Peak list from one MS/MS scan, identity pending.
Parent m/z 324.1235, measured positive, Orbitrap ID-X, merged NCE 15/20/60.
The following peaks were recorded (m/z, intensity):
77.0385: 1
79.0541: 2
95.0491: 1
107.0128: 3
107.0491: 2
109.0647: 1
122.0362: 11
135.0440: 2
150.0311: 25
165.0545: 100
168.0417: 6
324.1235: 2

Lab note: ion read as [M+H]+, so M = 324.1235 - 1.0073 = 323.1162 Da.
Filtering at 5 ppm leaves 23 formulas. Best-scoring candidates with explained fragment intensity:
C19H17NO4 +1.4 ppm, 100%
C16H18FNO5 -2.1 ppm, 100%
C9H15F2N7O4 +2.7 ppm, 100%
Parsimony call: C19H17NO4 (+1.4 ppm, RDBE 12) beats C16H18FNO5, which covers the fragments equally but needs more heteroatom kinds.
Observed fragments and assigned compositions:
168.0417 C8H8O4+, loss of C11H10N
165.0545 C9H9O3+, loss of C10H9NO
150.0311 C8H6O3+, loss of C11H12NO
122.0362 C7H6O2+, loss of C12H12NO2
Substructure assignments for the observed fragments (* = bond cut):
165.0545 *C(=O)c1c(OC)cccc1OC
The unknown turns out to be GNF-Pf-1456; its formula is C19H17NO4 and its SMILES is COc1cccc(OC)c1C(=O)Oc1cccc2ccc(C)nc12.
